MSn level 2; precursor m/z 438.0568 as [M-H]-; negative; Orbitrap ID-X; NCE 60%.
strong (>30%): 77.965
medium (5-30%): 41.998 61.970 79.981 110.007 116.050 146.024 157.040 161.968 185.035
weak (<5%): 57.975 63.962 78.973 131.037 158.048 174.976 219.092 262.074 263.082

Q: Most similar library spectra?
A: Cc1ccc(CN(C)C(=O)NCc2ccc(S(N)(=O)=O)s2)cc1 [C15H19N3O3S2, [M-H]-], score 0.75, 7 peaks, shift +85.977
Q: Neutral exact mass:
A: 439.0660
Q: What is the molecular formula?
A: C21H17N3O4S2
Q: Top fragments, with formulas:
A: 116.050 C8H6N-, 79.981 H2NO2S-, 77.965 NO2S-
Q: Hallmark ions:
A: 41.998 = cyanate
Q: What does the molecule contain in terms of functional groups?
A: amide, sulfonamide, benzene ring, thiophene
Q: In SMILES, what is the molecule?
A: NS(=O)(=O)c1ccc(CNC(=O)c2ccccc2-c2ncc(-c3ccccc3)o2)s1
